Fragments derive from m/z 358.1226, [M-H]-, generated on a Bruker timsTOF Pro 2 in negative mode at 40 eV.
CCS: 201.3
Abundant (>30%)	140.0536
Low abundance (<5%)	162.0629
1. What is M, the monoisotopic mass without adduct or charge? 359.1304
2. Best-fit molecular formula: C18H21N3O3S
3. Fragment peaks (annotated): 140.0536 C7H10NS-
4. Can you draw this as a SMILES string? CC(C)(C)c1ncc(C(=O)NCc2ccc(N3CCOC3=O)cc2)s1
